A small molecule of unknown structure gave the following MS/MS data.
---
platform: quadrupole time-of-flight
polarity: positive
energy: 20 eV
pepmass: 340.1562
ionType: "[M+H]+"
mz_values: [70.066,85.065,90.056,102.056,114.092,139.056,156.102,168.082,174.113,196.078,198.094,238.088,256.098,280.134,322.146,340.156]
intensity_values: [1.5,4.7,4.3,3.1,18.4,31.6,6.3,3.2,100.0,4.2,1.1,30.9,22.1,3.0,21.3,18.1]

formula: C17H22FNO5
smiles: COc1ccc(CC(=O)N(CCC(=O)O)C2CCOCC2)cc1F
